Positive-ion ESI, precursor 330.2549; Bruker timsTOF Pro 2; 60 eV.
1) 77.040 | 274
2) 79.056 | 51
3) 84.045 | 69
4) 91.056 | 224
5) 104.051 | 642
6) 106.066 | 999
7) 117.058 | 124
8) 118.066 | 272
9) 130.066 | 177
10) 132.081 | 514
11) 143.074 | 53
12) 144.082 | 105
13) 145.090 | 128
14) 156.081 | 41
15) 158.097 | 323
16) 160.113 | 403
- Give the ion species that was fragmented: [M+H]+
- what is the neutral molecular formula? C20H31N3O
- Main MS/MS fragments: 160.113 C11H14N+, 158.097 C11H12N+, 132.081 C9H10N+, 118.066 C8H8N+, 106.066 C7H8N+, 104.051 C7H6N+, 91.056 C7H7+, 77.040 C6H5+
- Groups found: lactam, secondary amine, aniline nitrogen, benzene ring, piperidine
- Candidate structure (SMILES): CC(C)(C)C1NC(=O)CCC1NC1CCN(c2ccccc2)CC1
